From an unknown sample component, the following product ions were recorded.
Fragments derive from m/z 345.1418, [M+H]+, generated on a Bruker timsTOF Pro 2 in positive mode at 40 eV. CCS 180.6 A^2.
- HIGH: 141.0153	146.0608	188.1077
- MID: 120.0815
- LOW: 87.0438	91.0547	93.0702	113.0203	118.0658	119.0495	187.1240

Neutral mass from [M+H]+: 345.1418 - 1.0073 = 344.1345 Da.
70 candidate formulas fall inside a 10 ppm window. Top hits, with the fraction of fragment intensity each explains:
C14H16N8O3 0.0 ppm, 100%
C16H19F3N2O3 -0.7 ppm, 100%
C19H18F2N2O2 +2.6 ppm, 100%
C13H20N4O7 +3.8 ppm, 100%
While C19H18F2N2O2 and C14H16N8O3 explain an equal share of the peaks, the assignment goes to C19H18F2N2O2 (+2.6 ppm, RDBE 11).
Diagnostic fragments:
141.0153 C7H3F2O+, loss of C12H16N2O
91.0547 C7H7+, loss of C12H12F2N2O2; benzyl/tropylium
Solution: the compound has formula C19H18F2N2O2 and SMILES O=C(NCCCC(=O)N1Cc2ccccc2C1)c1c(F)cccc1F.
